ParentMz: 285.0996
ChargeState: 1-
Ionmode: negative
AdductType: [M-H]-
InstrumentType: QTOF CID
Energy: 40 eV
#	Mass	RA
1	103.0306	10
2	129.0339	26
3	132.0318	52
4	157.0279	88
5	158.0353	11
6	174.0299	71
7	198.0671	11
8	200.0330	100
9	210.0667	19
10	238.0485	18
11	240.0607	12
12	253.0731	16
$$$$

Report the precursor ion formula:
C14H13N4O3-
Main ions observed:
253.0731 C13H9N4O2-, 132.0318 C7H4N2O-, 103.0306 C6H3N2-
Losses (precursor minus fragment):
CH4O (methanol) to 253.0731
Write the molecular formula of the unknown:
C14H14N4O3
Please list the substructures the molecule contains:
methoxy, benzene ring, imidazole
Resolved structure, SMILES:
COCC1(c2noc(-c3cccc4[nH]c(=O)[nH]c34)n2)CC1
